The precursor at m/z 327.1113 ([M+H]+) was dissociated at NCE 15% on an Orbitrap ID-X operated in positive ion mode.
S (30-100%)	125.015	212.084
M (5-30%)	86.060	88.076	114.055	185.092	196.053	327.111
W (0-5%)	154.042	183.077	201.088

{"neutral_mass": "326.1033", "formula": "C15H19ClN2O4", "fragments": "196.053 C10H11ClNO+; 185.092 C8H13N2O3+; 125.015 C7H6Cl+; 88.076 C4H10NO+; 86.060 C4H8NO+", "diagnostic_ions": "125.015 = chlorobenzyl", "groups": "carboxylic acid; urea; benzene ring; morpholine; aryl chloride", "smiles": "C(CC(=O)O)N(Cc1ccc(Cl)cc1)C(=O)N1CCOCC1"}
